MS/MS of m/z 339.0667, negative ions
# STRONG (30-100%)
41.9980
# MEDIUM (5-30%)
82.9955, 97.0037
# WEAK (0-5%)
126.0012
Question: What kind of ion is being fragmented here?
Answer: [M-H]-
Question: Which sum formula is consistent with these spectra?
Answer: C15H12N6O2S
Question: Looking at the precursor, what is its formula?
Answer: C15H11N6O2S-
Question: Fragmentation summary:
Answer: 82.9955 C4H3S-, 41.9980 CNO-
Question: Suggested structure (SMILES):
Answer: Cn1nnc2ccc(-c3noc(CNC(=O)c4cccs4)n3)cc21
Question: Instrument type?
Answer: Orbitrap ID-X
Question: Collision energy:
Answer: NCE 60%
